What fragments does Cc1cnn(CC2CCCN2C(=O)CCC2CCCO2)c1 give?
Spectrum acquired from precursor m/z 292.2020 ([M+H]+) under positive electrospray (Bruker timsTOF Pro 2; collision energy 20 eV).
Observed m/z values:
84.0808	46
127.0760	196
166.1345	304
210.1496	999
292.2027	664
Collision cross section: 167.7
